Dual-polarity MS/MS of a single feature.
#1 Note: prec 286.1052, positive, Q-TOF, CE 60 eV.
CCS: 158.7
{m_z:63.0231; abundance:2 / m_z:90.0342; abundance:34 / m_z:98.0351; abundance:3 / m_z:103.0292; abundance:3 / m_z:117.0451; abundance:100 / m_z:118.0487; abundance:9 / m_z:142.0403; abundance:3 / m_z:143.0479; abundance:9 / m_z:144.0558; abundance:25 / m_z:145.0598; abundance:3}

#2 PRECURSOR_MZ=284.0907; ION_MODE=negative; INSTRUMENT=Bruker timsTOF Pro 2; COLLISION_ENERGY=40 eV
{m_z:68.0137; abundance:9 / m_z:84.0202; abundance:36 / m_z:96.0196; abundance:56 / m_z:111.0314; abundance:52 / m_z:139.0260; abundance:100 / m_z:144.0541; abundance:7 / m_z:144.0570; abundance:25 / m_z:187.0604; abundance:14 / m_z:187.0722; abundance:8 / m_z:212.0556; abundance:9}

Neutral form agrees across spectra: 285.0979 from 286.1052 as [M+H]+, 285.0980 from 284.0907 as [M-H]-.
Formula	C12H11N7O2
Fragments	from the [M-H]- precursor, 144.0570 C8H6N3-; 139.0260 C4H3N4O2-; 111.0314 C3H3N4O-; 96.0196 C3H2N3O-; 84.0202 C2H2N3O-
Smiles	c1ccn(-c2cccc(C(=O)NCc3n[nH]c(=O)[nH]3)n2)n1
